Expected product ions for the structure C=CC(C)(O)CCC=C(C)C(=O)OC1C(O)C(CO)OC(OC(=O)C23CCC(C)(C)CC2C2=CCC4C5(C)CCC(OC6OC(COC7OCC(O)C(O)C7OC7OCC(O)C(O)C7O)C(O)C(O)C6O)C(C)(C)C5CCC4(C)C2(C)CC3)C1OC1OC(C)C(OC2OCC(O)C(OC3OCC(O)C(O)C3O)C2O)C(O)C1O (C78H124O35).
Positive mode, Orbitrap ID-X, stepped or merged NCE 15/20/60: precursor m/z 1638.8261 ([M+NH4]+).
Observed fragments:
abundant (> 30 %) at m/z 93.069 149.096 167.107 311.150 443.188.
